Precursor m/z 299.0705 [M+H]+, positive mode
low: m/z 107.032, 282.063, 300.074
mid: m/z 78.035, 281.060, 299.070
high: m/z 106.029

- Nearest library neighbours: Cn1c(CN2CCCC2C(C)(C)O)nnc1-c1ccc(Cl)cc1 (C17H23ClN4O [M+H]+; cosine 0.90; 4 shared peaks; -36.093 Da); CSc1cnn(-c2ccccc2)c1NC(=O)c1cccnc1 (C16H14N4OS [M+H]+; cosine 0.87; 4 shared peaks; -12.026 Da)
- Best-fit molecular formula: C15H11ClN4O
- Translate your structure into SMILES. O=C(Nc1cccc(Cl)c1-n1cccn1)c1cccnc1
- Instrument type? Bruker timsTOF Pro 2
- Which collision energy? 20 eV
- Collision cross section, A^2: 165.5
